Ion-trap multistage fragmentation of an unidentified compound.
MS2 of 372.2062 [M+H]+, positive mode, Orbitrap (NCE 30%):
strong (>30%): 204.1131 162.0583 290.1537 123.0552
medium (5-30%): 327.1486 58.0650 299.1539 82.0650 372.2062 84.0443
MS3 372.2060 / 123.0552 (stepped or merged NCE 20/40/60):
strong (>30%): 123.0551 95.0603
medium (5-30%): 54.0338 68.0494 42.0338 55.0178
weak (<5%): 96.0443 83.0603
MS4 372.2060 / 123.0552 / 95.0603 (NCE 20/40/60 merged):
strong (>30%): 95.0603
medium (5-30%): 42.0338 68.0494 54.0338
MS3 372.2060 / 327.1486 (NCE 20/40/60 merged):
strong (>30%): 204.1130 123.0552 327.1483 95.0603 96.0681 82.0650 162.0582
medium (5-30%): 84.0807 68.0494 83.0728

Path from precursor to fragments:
C16H30N5O3S+, minus C10H23N3O2S gives C6H7N2O+, minus CO gives C5H7N2+
C16H30N5O3S+, minus C2H7N gives C14H23N4O3S+
Formula	C16H29N5O3S
Smiles	CCN(C1CCN(C(=O)C(c2cncn2C)N(C)C)CC1)S(C)(=O)=O
